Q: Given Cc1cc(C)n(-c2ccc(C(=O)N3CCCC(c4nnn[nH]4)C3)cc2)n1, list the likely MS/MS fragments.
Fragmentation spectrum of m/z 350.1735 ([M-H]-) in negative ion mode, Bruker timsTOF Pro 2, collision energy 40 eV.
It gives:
350.1733: 8 C18H20N7O-
322.1684: 2
264.1144: 3 C16H14N3O-
239.1196: 8 C15H15N2O-
239.0937: 4 C13H11N4O-
213.1031: 3 C13H13N2O-
195.0929: 4
185.1088: 4
171.0925: 100 C11H11N2-
150.0682: 8
95.0606: 4 C5H7N2-
